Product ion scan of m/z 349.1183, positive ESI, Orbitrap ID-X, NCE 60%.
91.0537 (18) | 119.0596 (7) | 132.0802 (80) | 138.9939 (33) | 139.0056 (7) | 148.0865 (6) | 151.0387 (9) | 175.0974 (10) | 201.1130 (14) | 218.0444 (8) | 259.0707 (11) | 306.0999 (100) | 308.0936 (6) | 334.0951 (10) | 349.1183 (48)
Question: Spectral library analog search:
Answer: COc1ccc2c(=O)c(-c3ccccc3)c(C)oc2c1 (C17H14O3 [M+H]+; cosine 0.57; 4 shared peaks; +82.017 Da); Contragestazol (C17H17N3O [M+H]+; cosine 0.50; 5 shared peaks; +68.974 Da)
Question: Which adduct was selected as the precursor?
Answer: [M+H]+
Question: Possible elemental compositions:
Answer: C20H16N2O4 (0.0 ppm), C12H18ClFN6O3 (-0.8 ppm), C12H26ClO7P (+1.6 ppm), C12H20N4O6S (+1.9 ppm), C10H25N2O7PS (-2.8 ppm); 48 CHNOPSFCl formulas within 5 ppm
Question: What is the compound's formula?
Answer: C20H16N2O4
Question: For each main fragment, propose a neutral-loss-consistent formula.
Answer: 334.0951 C19H14N2O4+; 306.0999 C18H14N2O3+; 259.0707 C13H11N2O4+; 91.0537 C7H7+
Question: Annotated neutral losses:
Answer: CH3 (a methyl radical) to 334.0951
Question: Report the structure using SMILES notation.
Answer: COc1ccc2c(=O)c3c(=O)n(-c4ccc(C)cc4)c(C)nc3oc2c1
